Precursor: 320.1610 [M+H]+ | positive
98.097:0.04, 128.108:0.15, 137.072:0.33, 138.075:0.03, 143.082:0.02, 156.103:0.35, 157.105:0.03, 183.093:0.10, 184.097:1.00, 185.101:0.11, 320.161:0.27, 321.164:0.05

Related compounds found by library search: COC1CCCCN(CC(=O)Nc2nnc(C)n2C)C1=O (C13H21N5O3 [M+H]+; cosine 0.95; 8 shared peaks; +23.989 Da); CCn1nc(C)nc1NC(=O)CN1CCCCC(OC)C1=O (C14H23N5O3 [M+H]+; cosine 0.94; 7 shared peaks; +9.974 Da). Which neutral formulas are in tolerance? C16H27ClFNS (+0.1 ppm), C16H21N3O4 (+1.6 ppm), C7H20F3N9S (+7.1 ppm); 30 CHNOPSFCl formulas within 10 ppm. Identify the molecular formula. C16H21N3O4. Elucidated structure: COC1CCCCN(CC(=O)N2CCOc3ncccc32)C1=O. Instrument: Bruker timsTOF Pro 2. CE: 20 eV. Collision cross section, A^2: 173.8.
